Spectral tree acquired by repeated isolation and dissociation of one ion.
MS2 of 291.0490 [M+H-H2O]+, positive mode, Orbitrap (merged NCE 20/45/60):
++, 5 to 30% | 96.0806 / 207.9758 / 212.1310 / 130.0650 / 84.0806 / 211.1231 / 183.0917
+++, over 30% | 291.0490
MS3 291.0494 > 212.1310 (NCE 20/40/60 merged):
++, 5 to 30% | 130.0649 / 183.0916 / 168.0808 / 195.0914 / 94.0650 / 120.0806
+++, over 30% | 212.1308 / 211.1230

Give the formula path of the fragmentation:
C14H16BrN2+ -(Br)-> C14H16N2+
Formula	C14H17BrN2O
Smiles	CN1CCCC1C(O)c1c[nH]c2ccc(Br)cc12
